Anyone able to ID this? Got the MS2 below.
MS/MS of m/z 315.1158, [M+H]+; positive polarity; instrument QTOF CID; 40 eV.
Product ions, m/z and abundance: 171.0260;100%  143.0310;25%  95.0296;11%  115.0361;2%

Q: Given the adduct [M+H]+, what is the neutral mass? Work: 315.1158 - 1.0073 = 314.1085 Da.
formula_candidates=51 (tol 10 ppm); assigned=C14H16F2N2O4; error=+2.3 ppm; rdbe=7
Assign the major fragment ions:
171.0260 C8H5F2O2+, loss of C6H12N2O2
143.0310 C7H5F2O+, loss of C7H12N2O3
95.0296 C6H4F+, loss of C8H13FN2O4
Substructures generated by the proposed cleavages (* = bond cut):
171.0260 *C(=O)c1cccc(OC(F)F)c1
143.0310 *c1cccc(OC(F)F)c1
All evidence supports C14H16F2N2O4 with the connectivity NC(=O)C1(O)CCN(C(=O)c2cccc(OC(F)F)c2)CC1.
